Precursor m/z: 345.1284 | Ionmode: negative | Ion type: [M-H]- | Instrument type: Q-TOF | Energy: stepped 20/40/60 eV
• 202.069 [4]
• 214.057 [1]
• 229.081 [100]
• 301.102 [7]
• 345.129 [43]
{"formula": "C18H22N2O3S", "groups": "amide, alcohol, benzene ring, thiazole", "smiles": "Cc1sc(NC(=O)C(C)(O)C(C)O)nc1-c1ccc2c(c1)CCC2", "name": "N-[4-(2,3-dihydro-1H-inden-5-yl)-5-methyl-1,3-thiazol-2-yl]-2,3-dihydroxy-2-methylbutanamide"}
